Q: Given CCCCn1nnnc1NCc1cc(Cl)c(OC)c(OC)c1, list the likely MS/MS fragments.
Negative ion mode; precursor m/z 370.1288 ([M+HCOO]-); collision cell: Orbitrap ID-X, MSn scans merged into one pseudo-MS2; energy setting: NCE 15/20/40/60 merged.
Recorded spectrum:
M/Z I(rel) Annotation
324.1233 99 C14H19ClN5O2-
44.9977 20
42.0095 100
